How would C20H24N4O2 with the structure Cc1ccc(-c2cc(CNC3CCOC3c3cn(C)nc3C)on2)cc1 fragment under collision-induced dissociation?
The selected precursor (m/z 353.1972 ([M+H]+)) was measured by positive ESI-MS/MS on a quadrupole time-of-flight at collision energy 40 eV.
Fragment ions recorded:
tall [> 30 %]: 109.0769 [C6H9N2+] 144.0816 [C10H10N+] 172.0771 [C11H10NO+] | medium [5–30 %]: 164.1192 [C9H14N3+] 160.0788 176.1193 [C10H14N3+] 123.0923 [C7H11N2+] 150.1032 [C8H12N3+] 147.0926 [C9H11N2+] 137.0716 [C7H9N2O+] 194.1293 [C10H16N3O+] 94.0658 [C6H8N+]
Ion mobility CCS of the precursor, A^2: 180.5
